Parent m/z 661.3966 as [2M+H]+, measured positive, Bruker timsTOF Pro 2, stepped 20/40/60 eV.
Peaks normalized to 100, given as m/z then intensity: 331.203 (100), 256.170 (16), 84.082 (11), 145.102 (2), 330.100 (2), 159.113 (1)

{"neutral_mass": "330.1943", "formula": "C19H26N2O3", "smiles": "CC1(NCC(=O)O)CCN(C(=O)Cc2ccc3c(c2)CCCC3)C1"}
